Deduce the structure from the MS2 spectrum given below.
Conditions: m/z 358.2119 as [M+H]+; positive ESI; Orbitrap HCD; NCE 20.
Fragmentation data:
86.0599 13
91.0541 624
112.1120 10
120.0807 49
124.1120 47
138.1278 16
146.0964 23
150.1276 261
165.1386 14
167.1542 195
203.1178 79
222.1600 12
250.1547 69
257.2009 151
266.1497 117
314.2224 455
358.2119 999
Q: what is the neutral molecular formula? C20H27N3O3. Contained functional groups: amide; tertiary amine; carbamate; benzene ring; pyrrolidine. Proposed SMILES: O=C(NCC(=O)N1CC(N2CC3CCCC3C2)C1)OCc1ccccc1.
